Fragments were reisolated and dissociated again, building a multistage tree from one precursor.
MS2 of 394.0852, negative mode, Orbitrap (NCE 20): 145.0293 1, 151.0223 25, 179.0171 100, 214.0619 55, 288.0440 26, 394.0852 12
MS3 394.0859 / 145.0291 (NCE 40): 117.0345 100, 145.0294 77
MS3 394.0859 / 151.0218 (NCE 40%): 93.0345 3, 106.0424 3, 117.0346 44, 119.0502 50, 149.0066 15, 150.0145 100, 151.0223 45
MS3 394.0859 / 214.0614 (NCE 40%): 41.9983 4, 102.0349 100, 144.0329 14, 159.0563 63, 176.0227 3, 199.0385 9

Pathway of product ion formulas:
C20H16N3O4S-, minus C12H9N3O3 gives C8H7OS-
Which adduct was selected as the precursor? [M-H]-. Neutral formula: C20H17N3O4S. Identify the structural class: Benzodiazines. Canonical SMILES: Cn1c(COc2ccc(CC3SC(=O)NC3=O)cc2)nc2ccccc2c1=O. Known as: Balaglitazone.
